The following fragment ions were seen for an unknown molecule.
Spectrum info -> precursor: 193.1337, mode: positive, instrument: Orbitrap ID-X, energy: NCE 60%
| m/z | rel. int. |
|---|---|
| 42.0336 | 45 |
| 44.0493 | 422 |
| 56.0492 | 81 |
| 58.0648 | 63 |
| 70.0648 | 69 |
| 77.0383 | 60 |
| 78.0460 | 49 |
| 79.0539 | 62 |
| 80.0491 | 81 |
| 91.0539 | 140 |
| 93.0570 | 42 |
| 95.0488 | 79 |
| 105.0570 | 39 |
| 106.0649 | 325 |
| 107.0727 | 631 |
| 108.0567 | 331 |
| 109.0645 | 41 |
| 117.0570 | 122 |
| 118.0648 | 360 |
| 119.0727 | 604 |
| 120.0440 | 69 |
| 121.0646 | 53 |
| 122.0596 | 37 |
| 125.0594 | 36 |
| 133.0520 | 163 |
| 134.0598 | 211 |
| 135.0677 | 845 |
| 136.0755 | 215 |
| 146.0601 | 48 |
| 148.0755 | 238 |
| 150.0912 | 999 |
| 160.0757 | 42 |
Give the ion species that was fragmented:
[M+H]+
Q: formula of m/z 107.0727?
C7H9N+
Suggest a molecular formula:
C11H16N2O
What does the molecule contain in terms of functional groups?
methoxy, secondary amine, aniline nitrogen, benzene ring, piperazine
Proposed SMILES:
COc1cccc(N2CCNCC2)c1
Which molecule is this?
1-(3-Methoxyphenyl)piperazine
